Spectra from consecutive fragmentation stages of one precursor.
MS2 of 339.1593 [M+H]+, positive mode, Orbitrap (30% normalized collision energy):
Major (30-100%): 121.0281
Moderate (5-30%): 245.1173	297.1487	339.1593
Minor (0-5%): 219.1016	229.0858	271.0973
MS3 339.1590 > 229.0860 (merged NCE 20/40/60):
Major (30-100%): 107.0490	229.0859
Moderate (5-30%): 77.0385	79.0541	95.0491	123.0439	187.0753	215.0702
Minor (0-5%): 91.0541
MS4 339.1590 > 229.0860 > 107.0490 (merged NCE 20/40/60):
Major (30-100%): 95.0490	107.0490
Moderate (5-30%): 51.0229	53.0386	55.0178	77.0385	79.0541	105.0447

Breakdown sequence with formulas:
C21H23O4+ -(C7H10O)-> C14H13O3+ -(C7H6O2)-> C7H7O+
FORMULA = C21H22O4
CLASS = Linear 1,3-diarylpropanoids
SMILES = C=C(C)C(C)c1cc(C=CC(=O)c2ccc(O)cc2)c(OC)cc1O
NAME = Licochalcone E
REPORTED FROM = Glycyrrhiza inflata, Glycyrrhiza glabra
